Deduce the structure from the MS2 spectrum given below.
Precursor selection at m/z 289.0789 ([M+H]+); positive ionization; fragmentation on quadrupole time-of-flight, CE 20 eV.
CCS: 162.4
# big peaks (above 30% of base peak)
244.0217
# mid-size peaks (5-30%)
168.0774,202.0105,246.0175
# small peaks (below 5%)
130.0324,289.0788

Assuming [M+H]+, what neutral mass results? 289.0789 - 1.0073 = 288.0716 Da.
formula_candidates=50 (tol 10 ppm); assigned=C10H16N4O2S2; error=+0.5 ppm; rdbe=5
The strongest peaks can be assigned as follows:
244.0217 C8H10N3O2S2+, loss of dimethylamine or ethylamine (C2H7N)
202.0105 C6H8N3OS2+, loss of morpholine (C4H9NO)
Correct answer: c1(SCC(=O)N(C)C)nnc(N2CCOCC2)s1 with formula C10H16N4O2S2
